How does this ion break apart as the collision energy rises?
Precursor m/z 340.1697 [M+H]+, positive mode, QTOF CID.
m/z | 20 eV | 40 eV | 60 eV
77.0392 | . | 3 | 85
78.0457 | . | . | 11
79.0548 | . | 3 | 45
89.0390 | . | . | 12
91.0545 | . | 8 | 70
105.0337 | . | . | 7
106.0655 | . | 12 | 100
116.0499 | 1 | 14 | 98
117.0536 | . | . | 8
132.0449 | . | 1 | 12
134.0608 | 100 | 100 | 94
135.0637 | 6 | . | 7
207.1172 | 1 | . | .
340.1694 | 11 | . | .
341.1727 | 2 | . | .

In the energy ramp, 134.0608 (C8H8NO+) starts as the base peak and 106.0655 (C7H8N+) ends as it.
Fragments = 134.0608 C8H8NO+; 132.0449 C8H6NO+; 116.0499 C8H6N+; 106.0655 C7H8N+; 91.0545 C7H7+; 89.0390 C7H5+; 79.0548 C6H7+; 77.0392 C6H5+
Formula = C16H25N3O3S
Smiles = O=C(c1ccccc1NC)N1CCC(NS(=O)(=O)CCC)CC1
